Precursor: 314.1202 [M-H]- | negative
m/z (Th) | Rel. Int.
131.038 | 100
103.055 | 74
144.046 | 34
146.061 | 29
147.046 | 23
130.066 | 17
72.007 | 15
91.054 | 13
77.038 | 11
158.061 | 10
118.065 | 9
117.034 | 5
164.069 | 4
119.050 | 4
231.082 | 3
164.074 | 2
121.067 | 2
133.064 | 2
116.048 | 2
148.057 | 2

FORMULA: C18H18FNO3
FRAGMENTS: 147.046 C9H7O2-, 146.061 C9H8NO-, 131.038 C8H5NO-, 130.066 C9H8N-, 103.055 C8H7-, 91.054 C7H7-, 77.038 C6H5-, 72.007 C2H2NO2-
GROUPS: carboxylic acid, amide, benzene ring, aryl fluoride
SMILES: CC(C(=O)NC(Cc1ccccc1)C(=O)O)c1ccccc1F
NAME: (2S)-2-[2-(2-fluorophenyl)propanamido]-3-phenylpropanoic acid
INSTRUMENT: Bruker timsTOF Pro 2
COLLISION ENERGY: 60 eV
CCS: 243.4
